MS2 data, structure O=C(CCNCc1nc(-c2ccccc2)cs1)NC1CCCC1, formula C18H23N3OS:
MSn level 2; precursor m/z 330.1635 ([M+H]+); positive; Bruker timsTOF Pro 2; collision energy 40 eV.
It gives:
83.062 11 C4H7N2+
86.098 6 C5H12N+
98.097 9 C6H12N+
134.019 51
140.108 12 C8H14NO+
162.038 92 C9H8NS+
169.134 22 C9H17N2O+
174.038 100 C10H8NS+
